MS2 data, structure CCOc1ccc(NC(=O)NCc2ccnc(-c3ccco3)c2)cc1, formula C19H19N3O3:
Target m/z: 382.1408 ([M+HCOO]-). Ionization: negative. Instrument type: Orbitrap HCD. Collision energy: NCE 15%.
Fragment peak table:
Abundant (>30%): 336.137, 44.998, 199.052. Less abundant (5-30%): 314.091.
